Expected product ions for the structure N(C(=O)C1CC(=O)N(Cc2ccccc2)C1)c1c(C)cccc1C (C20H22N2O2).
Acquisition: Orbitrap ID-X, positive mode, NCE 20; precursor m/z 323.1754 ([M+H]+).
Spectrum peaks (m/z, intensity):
|Ion m/z|Rel. Int.|Ion|
|:---|:---|:---|
|91.0537|100|C7H7+|
|120.0802|16|C8H10N+|
|204.1015|5|C12H14NO2+|
|294.1487|3|C19H20NO2+|
|323.1751|21|C20H23N2O2+|
